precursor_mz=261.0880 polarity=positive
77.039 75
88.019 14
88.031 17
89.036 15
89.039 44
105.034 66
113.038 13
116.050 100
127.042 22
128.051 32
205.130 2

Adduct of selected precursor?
[M+H]+
Theoretical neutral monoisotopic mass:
260.0797
Suggest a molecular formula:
C13H12N2O4
Tentative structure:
CC(NC(=O)c1cc(-c2ccccc2)on1)C(=O)O
Instrument:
Bruker timsTOF Pro 2
Collision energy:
60 eV
CCS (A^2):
159.7
